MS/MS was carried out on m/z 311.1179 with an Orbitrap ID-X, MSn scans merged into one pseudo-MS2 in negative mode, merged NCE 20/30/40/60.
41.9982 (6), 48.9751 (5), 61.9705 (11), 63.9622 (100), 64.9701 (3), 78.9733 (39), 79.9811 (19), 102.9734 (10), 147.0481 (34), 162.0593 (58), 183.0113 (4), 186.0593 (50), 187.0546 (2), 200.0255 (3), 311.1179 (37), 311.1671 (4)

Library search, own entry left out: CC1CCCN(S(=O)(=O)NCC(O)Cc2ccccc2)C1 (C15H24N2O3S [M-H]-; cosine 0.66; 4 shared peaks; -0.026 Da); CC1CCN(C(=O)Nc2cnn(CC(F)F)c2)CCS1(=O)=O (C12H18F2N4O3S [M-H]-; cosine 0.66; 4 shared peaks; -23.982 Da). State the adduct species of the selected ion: [M-H]-. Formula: C13H20N4O3S. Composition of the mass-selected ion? C13H19N4O3S-. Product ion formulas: 162.0593 C6H12NO2S-, 147.0481 C6H11O2S-, 79.9811 H2NO2S-, 78.9733 HNO2S-, 63.9622 O2S-. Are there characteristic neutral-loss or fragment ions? 41.9982 = cyanate. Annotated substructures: amide, sulfonamide. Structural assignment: O=C(NS(=O)(=O)C1CCCCC1)c1cn(CC2CC2)nn1.
